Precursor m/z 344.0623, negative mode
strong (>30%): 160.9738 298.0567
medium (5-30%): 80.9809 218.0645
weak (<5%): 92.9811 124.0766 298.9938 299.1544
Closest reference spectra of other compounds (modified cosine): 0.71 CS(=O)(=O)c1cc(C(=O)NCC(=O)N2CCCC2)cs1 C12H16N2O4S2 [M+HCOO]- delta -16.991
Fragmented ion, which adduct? [M+HCOO]-
Which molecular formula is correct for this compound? C13H17NO3S2
Propose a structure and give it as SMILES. CS(=O)(=O)c1ccc(CNC(=O)C2CC2C2CC2)s1
MS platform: Bruker timsTOF Pro 2
CE: stepped 20/40/60 eV
Collision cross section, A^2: 180.4
